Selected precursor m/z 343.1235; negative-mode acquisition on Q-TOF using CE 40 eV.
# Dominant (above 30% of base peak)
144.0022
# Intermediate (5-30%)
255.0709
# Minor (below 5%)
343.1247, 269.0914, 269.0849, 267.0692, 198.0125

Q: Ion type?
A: [M-H]-
Q: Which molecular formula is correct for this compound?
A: C16H22ClFN2O3
Q: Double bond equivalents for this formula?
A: 6
Q: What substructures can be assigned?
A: amide; alcohol; methoxy; tertiary amine; benzene ring; piperidine; aryl fluoride
Q: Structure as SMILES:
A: COCC(O)CN1CCC(C(=O)Nc2ccc(F)c(Cl)c2)CC1
